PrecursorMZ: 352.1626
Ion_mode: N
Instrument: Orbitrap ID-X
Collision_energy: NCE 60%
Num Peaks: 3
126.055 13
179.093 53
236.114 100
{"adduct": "[M+HCOO]-", "candidate_formulas": "C14H21N5O3 (-0.1 ppm), C9H22ClN9O (+2.6 ppm), C11H22FN5O4 (-3.9 ppm), C9H21F4N5O2 (+4.1 ppm); 7 CHNOPSFCl formulas within 5 ppm", "formula": "C14H21N5O3", "smiles": "CCCC(=O)NCC(=O)Nc1cnc(N2CCOCC2)nc1"}
